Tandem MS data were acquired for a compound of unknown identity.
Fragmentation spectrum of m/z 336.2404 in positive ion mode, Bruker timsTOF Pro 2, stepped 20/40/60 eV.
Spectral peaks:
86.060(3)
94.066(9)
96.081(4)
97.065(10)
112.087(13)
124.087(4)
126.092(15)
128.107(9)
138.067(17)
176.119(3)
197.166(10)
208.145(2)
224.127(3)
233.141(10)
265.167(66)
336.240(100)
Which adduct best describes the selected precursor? [M+H]+. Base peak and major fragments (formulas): 265.167 C13H21N4O2+; 138.067 C6H8N3O+; 126.092 C7H12NO+; 112.087 C5H10N3+; 97.065 C6H9O+. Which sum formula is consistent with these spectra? C17H29N5O2. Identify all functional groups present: amide; methoxy; tertiary amine; pyrrolidine; pyrazole. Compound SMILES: COC1CC(CN2CCCC2)N(CC(=O)Nc2cc(C)nn2C)C1. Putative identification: N-(1,3-dimethyl-1H-pyrazol-5-yl)-2-[(2S,4S)-4-methoxy-2-[(pyrrolidin-1-yl)methyl]pyrrolidin-1-yl]acetamide.
